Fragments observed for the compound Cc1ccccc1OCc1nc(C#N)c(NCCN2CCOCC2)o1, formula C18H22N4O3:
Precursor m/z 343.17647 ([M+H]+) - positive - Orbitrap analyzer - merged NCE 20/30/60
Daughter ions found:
high	343.17575,100.07537,235.11890,114.09109
mid	157.09701,236.12686,87.06756,70.06478,91.05385,229.09715,121.06450,86.05970,84.08040
low	112.07550,56.04922,57.05703,316.16534,158.05987,109.06449,150.06603
